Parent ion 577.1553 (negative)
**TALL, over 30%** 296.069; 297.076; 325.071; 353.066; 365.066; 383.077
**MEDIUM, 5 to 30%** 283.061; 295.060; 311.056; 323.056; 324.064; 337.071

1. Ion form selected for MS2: [M-H]-
2. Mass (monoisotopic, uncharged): 578.1636
3. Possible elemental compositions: C27H30O14 (-1.7 ppm), C31H37Cl2FOS2 (-3.7 ppm), C26H34ClF2O8P (-3.8 ppm); 397 CHNOPSFCl formulas within 5 ppm
4. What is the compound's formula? C27H30O14
5. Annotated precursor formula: C27H29O14-
6. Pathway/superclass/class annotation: Shikimates and Phenylpropanoids > Flavonoids > Flavones
7. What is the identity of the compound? Isoviolanthin
8. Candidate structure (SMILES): CC1OC(c2c(O)c(C3OC(CO)C(O)C(O)C3O)c3oc(-c4ccc(O)cc4)cc(=O)c3c2O)C(O)C(O)C1O
9. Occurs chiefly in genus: Angiopteris
10. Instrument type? Orbitrap ID-X
11. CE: NCE 60%
